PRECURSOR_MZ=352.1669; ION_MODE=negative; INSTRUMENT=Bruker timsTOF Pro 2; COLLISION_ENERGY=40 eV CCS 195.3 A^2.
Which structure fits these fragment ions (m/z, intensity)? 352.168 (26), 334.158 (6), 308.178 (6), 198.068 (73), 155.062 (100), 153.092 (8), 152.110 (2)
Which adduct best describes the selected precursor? [M-H]-. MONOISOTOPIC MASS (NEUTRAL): 353.1739. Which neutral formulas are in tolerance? C20H23N3O3 (+0.7 ppm), C14H24N7O2P (+3.6 ppm), C12H28ClN7OS (-6.5 ppm), C14H28ClN3O5 (+6.9 ppm); 46 CHNOPSFCl formulas within 10 ppm. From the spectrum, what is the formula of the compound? C20H23N3O3. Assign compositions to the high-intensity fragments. 334.158 C20H20N3O2-, 308.178 C19H22N3O-, 198.068 C11H8N3O-, 155.062 C10H7N2-, 153.092 C9H13O2-. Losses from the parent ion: H2O (water) to 334.158, CO2 (carbon dioxide) to 308.178. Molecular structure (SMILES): O=C(NC1CCCCCCC1C(=O)O)c1ccc(-c2ccccn2)nc1.
